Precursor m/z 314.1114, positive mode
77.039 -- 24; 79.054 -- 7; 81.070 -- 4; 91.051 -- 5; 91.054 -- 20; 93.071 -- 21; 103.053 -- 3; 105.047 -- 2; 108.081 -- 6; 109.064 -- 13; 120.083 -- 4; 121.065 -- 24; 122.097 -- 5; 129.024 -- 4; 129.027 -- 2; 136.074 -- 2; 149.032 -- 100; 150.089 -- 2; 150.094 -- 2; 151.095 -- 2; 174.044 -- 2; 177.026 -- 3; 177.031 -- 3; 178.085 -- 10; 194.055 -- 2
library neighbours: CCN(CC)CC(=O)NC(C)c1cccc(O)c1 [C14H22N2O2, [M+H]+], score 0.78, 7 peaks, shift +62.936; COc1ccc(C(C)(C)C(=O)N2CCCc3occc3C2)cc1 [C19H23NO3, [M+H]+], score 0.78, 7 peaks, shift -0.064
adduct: [M+H-H2O]+
neutral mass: 331.1144
formula: C14H16F3N3O3
rdbe: 7
smiles: O=C(O)C1CC12CCN(C(=O)Cn1ccc(C(F)(F)F)n1)CC2
instrument: Bruker timsTOF Pro 2
collision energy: 40 eV
ccs: 164.9
